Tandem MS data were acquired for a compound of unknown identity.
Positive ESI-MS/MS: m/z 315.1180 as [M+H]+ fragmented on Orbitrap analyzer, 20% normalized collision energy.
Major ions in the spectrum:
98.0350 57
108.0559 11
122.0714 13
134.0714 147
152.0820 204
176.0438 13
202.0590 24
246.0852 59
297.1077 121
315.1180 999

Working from [M+H]+: M = 315.1180 - 1.0073 = 314.1107 Da.
27 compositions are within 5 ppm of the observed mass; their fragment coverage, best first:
C12H13F3N6O +1.4 ppm, 100%
C9H15ClN10O -3.7 ppm, 87%
C9H14F4N6O2 -2.3 ppm, 74%
C14H17ClF2N4 -0.8 ppm, 69%
C12H13F3N6O explains the most fragment signal, so it is taken as the formula (+1.4 ppm, 8 rings plus double bonds).
Key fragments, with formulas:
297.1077 C12H12F3N6+, loss of water (H2O)
246.0852 C10H11F3N3O+, loss of C2H3N3
152.0820 C7H10N3O+, loss of C5H4F3N3
134.0714 C7H8N3+, loss of C5H6F3N3O
98.0350 C3H4N3O+, loss of C9H10F3N3
Likely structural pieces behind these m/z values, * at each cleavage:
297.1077 *C(CCC(*)c1ncn[nH]1)CNc1nccc(C(F)(F)F)n1
246.0852 *C1CCC(CNc2nccc(C(F)(F)F)n2)O1
152.0820 *CC1CCC(c2ncn[nH]2)O1
98.0350 *OC(*)c1ncn[nH]1
The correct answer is N-{[(2R,5S)-5-(1H-1,2,4-triazol-5-yl)oxolan-2-yl]methyl}-4-(trifluoromethyl)pyrimidin-2-amine, C12H13F3N6O, SMILES FC(F)(F)c1ccnc(NCC2CCC(c3ncn[nH]3)O2)n1.
